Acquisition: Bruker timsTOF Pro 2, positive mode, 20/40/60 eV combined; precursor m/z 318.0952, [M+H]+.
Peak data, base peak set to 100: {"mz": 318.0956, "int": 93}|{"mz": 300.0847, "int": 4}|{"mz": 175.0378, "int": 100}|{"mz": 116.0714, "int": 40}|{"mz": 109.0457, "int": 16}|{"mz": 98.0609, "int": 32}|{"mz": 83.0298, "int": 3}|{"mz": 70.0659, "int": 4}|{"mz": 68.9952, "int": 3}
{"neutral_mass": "317.0875", "neutral_losses": "H2O (water) to 300.0847", "diagnostic_ions": "70.0659 = pyrrolinium (proline/pyrrolidine immonium)", "formula": "C14H14F3NO4", "groups": "carboxylic acid; amide; benzene ring; pyrrolidine; trifluoromethyl", "smiles": "C(F)(F)(F)Oc1ccc(CC(=O)N2CCC(C(=O)O)C2)cc1"}
